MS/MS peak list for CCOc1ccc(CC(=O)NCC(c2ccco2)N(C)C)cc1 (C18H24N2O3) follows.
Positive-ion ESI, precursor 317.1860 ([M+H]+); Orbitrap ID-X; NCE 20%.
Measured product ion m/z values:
mz[317.1877] = 3; mz[272.1283] = 100; mz[193.1081] = 4; mz[135.0801] = 11; mz[110.0596] = 79
